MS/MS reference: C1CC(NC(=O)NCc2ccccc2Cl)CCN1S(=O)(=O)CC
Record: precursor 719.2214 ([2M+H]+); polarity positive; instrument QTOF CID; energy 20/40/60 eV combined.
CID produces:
Peak m/z:
193.1010, 360.1139, 176.0745, 142.0421, 125.0157, 122.0268, 177.0703
Relative:
999, 977, 623, 194, 136, 133, 35
ann:
-, C15H23ClN3O3S+, C7H14NO2S+, C7H9ClN+, C7H6Cl+, C3H8NO2S+, -
